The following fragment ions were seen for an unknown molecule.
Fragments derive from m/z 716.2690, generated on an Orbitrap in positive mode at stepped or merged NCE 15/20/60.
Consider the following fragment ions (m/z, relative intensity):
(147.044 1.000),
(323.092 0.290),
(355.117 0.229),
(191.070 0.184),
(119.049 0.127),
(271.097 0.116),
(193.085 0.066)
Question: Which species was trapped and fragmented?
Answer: [M+NH4]+
Question: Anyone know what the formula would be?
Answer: C39H38O12
Question: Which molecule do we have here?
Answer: Dadahol A
Question: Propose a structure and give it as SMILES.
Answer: O=C(C=Cc1ccc(O)cc1)OCC(Oc1c(OC)cc(C=CCOC(=O)C=Cc2ccc(O)cc2)cc1OC)C(O)c1ccc(O)c(OC)c1
